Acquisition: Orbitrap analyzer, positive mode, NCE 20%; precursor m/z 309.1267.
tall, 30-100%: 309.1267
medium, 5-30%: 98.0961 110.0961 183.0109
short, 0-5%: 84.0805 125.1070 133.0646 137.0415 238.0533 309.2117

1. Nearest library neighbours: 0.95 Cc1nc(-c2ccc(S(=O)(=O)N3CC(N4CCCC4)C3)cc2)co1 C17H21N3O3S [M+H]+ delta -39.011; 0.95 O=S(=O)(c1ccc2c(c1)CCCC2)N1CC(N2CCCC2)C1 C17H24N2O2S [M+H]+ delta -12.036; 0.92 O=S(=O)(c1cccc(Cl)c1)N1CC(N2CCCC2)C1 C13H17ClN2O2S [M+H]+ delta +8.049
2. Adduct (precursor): [M+H]+
3. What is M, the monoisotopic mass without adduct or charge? 308.1195
4. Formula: C15H20N2O3S
5. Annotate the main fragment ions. 183.0109 C8H7O3S+; 110.0961 C7H12N+; 98.0961 C6H12N+
6. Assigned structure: O=S(=O)(c1ccc2c(c1)CCO2)N1CC(N2CCCC2)C1
